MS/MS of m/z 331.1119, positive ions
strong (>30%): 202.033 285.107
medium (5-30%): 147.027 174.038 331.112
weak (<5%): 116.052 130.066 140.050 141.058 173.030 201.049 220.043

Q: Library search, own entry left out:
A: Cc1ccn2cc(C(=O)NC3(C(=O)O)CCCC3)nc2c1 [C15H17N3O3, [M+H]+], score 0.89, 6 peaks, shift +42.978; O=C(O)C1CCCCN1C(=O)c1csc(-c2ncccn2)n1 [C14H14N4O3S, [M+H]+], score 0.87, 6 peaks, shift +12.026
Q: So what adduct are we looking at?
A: [M+H]+
Q: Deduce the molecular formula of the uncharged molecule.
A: C17H18N2O3S
Q: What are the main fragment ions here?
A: 285.107 C16H17N2OS+; 202.033 C11H8NOS+; 201.049 C11H9N2S+; 174.038 C10H8NS+; 173.030 C10H7NS+
Q: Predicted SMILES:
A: Cc1ccccc1-c1nc(C(=O)NC2(C(=O)O)CCCC2)cs1
Q: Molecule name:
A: 1-[2-(2-methylphenyl)-1,3-thiazole-4-amido]cyclopentane-1-carboxylic acid
Q: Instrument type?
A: Bruker timsTOF Pro 2
Q: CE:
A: stepped 20/40/60 eV
Q: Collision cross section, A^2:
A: 180.2
